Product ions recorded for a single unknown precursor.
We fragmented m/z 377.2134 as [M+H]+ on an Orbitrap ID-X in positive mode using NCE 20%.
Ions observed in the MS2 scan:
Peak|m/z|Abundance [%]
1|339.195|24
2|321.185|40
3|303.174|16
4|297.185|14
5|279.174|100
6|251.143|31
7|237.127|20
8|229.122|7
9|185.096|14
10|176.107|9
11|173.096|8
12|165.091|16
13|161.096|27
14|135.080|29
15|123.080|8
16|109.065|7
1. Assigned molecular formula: C22H29FO4
2. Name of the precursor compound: fluorometholone
3. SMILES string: CC(=O)C1(O)CCC2C3CC(C)C4=CC(=O)C=CC4(C)C3(F)C(O)CC21C
